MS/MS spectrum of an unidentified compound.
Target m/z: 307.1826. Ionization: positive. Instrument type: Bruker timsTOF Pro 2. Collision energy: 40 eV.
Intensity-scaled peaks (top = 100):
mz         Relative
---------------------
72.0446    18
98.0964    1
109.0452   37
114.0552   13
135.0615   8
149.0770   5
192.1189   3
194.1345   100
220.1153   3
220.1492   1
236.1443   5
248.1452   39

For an [M+H]+ ion, the uncharged species has mass 307.1826 - 1.0073 = 306.1753 Da.
Considering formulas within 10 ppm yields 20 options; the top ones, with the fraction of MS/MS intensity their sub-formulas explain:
C17H23FN2O2 +3.2 ppm, 90%
C7H21F3N8O2 +4.5 ppm, 60%
C10H20F2N8O +8.2 ppm, 87%
C12H26N4O3S +9.0 ppm, 77%
Assigned: C17H23FN2O2; ppm error +3.2; rings + double bonds 7.
Fragment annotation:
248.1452 C15H19FNO+, loss of C2H5NO
194.1345 C12H17FN+, loss of C5H7NO2
114.0552 C5H8NO2+, loss of C12H16FN
109.0452 C7H6F+, loss of C10H18N2O2; fluorobenzyl
72.0446 C3H6NO+, loss of C14H18FNO
Substructure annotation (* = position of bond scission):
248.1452 *CCC(=O)N1CCC(Cc2ccc(F)cc2)CC1
194.1345 *N1CCC(Cc2ccc(F)cc2)CC1
114.0552 *C(=O)CCNC(C)=O
109.0452 *Cc1ccc(F)cc1
The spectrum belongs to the C17H23FN2O2 compound CC(=O)NCCC(=O)N1CCC(Cc2ccc(F)cc2)CC1.
